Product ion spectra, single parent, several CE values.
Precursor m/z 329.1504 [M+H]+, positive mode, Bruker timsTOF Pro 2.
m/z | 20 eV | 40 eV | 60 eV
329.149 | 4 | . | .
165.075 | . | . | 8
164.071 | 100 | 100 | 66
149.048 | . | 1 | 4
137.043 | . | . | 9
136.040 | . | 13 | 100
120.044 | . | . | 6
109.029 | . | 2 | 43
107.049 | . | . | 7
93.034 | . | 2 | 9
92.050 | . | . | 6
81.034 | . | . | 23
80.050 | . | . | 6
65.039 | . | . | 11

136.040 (C7H6NO2+) becomes the base peak at high energy, while 164.071 (C9H10NO2+) holds that role at low energy.
1. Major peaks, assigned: 164.071 C9H10NO2+, 136.040 C7H6NO2+, 109.029 C6H5O2+, 81.034 C5H5O+, 65.039 C5H5+
2. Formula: C18H20N2O4
3. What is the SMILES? COc1ccc(C)cc1NC(=O)CNc1cccc2c1OCCO2
4. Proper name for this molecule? 2-[(2,3-dihydro-1,4-benzodioxin-5-yl)amino]-N-(2-methoxy-5-methylphenyl)acetamide
